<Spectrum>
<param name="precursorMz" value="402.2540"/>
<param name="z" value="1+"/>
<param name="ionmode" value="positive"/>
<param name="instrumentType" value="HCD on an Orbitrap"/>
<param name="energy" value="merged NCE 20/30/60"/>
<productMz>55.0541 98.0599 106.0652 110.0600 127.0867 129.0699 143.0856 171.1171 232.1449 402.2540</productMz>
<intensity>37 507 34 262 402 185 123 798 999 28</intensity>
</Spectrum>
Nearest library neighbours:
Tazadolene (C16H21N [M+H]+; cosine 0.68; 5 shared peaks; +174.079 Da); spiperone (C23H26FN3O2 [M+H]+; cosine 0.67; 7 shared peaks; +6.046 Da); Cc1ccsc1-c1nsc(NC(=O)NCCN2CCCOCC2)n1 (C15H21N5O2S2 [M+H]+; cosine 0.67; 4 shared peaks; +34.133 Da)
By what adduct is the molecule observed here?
[M+H]+
Formula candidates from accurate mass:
C26H31N3O (0.0 ppm), C18H33ClFN7 (-0.7 ppm), C16H29F2N9O (+1.0 ppm), C23H32FN3O2 (-2.8 ppm), C25H36ClNO (-4.5 ppm); 23 CHNOPSFCl formulas within 5 ppm
Which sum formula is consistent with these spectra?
C26H31N3O
Determine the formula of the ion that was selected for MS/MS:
C26H32N3O+
Structural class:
Organoheterocyclic compounds > Azolidines > Imidazolidines
Q: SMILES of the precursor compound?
O=C1NCN(c2ccccc2)C12CCN(C1CCC3CCCc4cccc1c43)CC2
